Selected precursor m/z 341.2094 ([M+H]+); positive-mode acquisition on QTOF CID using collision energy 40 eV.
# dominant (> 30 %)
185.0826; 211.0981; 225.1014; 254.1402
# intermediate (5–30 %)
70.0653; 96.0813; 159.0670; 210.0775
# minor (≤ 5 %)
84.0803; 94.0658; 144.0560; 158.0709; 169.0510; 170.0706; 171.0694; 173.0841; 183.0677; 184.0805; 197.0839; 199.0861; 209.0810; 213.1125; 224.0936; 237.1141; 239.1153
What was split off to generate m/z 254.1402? C4H9NO
Molecular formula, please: C18H24N6O
Q: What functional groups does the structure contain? amide; tertiary amine; aniline nitrogen; nitrile; pyridine; piperazine; imidazole
Structure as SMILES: CC(C)NC(=O)C(C)N1CCN(c2nc3ccccn3c2C#N)CC1
What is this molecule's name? 2-(4-{3-cyanoimidazo[1,2-a]pyridin-2-yl}piperazin-1-yl)-N-(propan-2-yl)propanamide
